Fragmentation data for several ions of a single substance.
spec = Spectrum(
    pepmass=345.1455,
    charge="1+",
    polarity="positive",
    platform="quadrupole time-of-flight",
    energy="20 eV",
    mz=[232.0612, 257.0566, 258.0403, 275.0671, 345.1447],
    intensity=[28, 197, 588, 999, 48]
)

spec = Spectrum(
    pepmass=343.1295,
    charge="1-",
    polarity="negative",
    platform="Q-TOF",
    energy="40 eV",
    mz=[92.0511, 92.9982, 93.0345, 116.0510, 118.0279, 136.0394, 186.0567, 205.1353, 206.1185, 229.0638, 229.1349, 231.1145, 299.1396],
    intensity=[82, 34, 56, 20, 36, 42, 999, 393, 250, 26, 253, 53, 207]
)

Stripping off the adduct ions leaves 344.1382 from 345.1455 as [M+H]+, 344.1368 from 343.1295 as [M-H]-.
1. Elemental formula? C18H20N2O5
2. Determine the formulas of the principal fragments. from the [M+H]+ precursor, 275.0671 C13H11N2O5+, 258.0403 C13H8NO5+, 257.0566 C13H9N2O4+
3. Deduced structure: CCC(C)(C)NC(=O)c1ccc(NC(=O)c2ccc(C(=O)O)o2)cc1
4. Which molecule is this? 5-({4-[(2-methylbutan-2-yl)carbamoyl]phenyl}carbamoyl)furan-2-carboxylic acid
